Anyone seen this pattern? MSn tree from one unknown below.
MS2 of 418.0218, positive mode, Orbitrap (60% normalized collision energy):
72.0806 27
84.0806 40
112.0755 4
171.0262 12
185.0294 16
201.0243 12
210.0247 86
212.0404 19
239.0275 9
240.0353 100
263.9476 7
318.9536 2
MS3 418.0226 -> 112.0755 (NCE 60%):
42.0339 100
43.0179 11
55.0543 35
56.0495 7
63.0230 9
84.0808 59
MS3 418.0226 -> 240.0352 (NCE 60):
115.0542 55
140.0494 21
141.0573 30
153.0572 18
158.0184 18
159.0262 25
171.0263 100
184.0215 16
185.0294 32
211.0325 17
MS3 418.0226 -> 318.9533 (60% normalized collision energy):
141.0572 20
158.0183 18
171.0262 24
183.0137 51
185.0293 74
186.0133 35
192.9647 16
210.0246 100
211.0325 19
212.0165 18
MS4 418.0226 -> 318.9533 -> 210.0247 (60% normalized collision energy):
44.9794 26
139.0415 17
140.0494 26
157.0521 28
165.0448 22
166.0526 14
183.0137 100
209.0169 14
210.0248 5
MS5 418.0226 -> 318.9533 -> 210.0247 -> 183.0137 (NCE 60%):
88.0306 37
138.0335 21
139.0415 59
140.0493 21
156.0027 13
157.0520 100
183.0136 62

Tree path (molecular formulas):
C18H17BrN3O2S+ -(C12H7BrN2OS)-> C6H10NO+
C18H17BrN3O2S+ -(C5H9NO)-> C13H8BrN2OS+ -(CH2BrO)-> C12H6N2S+ -(CHN)-> C11H5NS+
ADDUCT: [M+H]+
FORMULA: C18H16BrN3O2S
SMILES: O=C(Cn1cnc2scc(-c3ccc(Br)cc3)c2c1=O)N1CCCC1
